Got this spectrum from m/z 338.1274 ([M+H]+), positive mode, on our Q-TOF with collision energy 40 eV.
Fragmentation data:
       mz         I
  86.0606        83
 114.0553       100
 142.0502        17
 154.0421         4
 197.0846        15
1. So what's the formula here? C16H20ClN3O3
2. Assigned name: 4-{2-[4-(3-chlorophenyl)piperazin-1-yl]-2-oxoethyl}morpholin-3-one
3. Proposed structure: O=C(CN1CCOCC1=O)N1CCN(c2cccc(Cl)c2)CC1
